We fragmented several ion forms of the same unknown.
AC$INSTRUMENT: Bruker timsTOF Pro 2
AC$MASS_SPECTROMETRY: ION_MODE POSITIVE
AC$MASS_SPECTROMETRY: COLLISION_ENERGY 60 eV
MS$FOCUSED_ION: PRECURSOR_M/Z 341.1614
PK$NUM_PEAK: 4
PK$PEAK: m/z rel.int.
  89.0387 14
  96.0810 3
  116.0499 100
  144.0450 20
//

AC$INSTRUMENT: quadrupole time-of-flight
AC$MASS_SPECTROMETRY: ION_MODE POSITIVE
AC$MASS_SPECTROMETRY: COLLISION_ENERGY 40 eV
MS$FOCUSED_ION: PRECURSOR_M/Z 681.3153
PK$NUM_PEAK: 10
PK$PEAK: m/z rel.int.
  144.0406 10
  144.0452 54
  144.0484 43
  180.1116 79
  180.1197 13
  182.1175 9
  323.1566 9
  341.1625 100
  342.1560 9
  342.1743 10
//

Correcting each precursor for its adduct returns 340.1541 from 341.1614 as [M+H]+, 340.1540 from 681.3153 as [2M+H]+.
Formula: C18H20N4O3
Fragments: from the [M+H]+ precursor, 144.0450 C9H6NO+; 116.0499 C8H6N+
Smiles: Cc1noc(CC2(O)CCCN(C(=O)c3cccc4cc[nH]c34)C2)n1
